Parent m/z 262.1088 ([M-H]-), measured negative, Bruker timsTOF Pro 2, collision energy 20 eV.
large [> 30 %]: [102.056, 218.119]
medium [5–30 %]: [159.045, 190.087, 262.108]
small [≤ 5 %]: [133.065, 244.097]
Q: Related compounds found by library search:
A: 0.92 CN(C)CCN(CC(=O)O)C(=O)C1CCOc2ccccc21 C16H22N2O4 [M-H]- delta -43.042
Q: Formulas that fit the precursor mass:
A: C14H17NO4 (+1.2 ppm), C7H17N7O2S (-1.4 ppm), C12H19F2NOS (+2.0 ppm), C11H18FNO5 (-3.1 ppm), C12H14FN5O (-8.2 ppm); 14 CHNOPSFCl formulas within 10 ppm
Q: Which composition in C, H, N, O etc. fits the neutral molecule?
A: C14H17NO4
Q: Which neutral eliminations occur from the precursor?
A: CO2 (carbon dioxide) to 218.119
Q: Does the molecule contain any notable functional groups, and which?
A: carboxylic acid, amide, benzene ring
Q: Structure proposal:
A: CCN(CC(=O)O)C(=O)C1CCOc2ccccc21
Q: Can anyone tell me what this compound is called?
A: 2-[1-(3,4-dihydro-2H-1-benzopyran-4-yl)-N-ethylformamido]acetic acid
